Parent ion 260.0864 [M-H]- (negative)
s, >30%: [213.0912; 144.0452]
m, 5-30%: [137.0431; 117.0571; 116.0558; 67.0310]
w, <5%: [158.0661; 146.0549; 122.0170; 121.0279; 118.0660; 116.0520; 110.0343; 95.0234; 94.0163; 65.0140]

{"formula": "C13H15N3OS", "name": "N-({3-[(methylsulfanyl)methyl]phenyl}methyl)-1H-pyrazole-3-carboxamide", "smiles": "CSCc1cccc(CNC(=O)c2cc[nH]n2)c1", "instrument": "Bruker timsTOF Pro 2", "collision_energy": "40 eV", "ccs": "162.6"}
